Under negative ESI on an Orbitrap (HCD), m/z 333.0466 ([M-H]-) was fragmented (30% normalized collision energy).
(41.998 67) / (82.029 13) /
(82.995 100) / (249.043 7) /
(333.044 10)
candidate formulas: C16H15ClN2O2S (-1.2 ppm), C10H16F2O8S (+1.4 ppm), C14H9ClF2N6 (-2.0 ppm); 52 CHNOPSFCl formulas within 5 ppm
formula: C16H15ClN2O2S
fragments: 249.043 C12H10ClN2O2-, 82.995 C4H3S-, 82.029 C4H4NO-, 41.998 CNO-
smiles: O=C(NCC1CC(=O)N(c2ccc(Cl)cc2)C1)c1cccs1
